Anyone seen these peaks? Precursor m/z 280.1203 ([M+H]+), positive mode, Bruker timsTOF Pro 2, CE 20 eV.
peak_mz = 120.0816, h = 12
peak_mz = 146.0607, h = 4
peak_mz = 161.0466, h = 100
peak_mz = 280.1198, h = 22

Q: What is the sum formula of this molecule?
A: C15H13N5O
Q: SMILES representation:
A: n1nc2ccccn2c1NC(=O)N1Cc2ccccc2C1
